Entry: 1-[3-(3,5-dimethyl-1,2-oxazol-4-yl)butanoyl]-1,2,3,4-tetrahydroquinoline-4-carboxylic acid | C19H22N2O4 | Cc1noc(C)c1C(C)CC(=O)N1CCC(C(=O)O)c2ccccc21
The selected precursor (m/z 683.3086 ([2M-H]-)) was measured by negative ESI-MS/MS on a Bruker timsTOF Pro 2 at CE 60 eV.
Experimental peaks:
{96.0461, 23}(C5H6NO-) {105.0355, 4}(C7H5O-) {123.0459, 22} {132.0814, 26}(C9H10N-) {137.0600, 6}(C8H9O2-) {164.0715, 100}(C9H10NO2-) {174.0928, 51}(C11H12NO-) {200.1116, 7}
CCS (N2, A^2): 257.4
